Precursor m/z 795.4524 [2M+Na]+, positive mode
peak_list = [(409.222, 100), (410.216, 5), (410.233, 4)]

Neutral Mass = 386.2318
Formula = C21H30N4O3
Fragments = 409.222 C21H30N4NaO3+
Instrument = Bruker timsTOF Pro 2
Collision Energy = 40 eV
Ccs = 276.6
